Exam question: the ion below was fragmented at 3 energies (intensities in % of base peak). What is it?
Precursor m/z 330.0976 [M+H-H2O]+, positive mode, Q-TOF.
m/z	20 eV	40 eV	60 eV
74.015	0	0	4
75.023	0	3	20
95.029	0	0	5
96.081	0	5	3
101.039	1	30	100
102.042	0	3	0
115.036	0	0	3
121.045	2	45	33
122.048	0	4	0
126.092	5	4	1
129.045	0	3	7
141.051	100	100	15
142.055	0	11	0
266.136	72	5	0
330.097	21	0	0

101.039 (C8H5+) becomes the base peak at high energy, while 141.051 (C8H7F2+) holds that role at low energy.
{"fragments": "141.051 C8H7F2+; 121.045 C8H6F+; 101.039 C8H5+; 75.023 C6H3+", "formula": "C15H19F2NO4S", "smiles": "Fc1cccc(F)c1CCS(=O)(=O)N1CCCC(CC(=O)O)C1"}
